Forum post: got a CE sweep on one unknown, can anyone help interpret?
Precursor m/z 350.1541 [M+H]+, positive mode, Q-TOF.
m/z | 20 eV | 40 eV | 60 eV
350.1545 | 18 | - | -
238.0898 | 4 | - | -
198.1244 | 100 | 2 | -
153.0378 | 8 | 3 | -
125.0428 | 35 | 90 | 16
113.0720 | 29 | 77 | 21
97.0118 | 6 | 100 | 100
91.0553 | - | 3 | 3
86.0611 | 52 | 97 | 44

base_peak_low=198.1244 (C9H16N3O2+); base_peak_high=97.0118 (C5H5S+)
Q: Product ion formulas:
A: 198.1244 C9H16N3O2+; 125.0428 C7H9S+; 113.0720 C5H9N2O+; 97.0118 C5H5S+; 86.0611 C4H8NO+
Q: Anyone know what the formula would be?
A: C17H23N3O3S
Q: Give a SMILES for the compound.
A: CC(Cc1cccs1)C(=O)N1CCOCC1c1nnc(C(C)C)o1
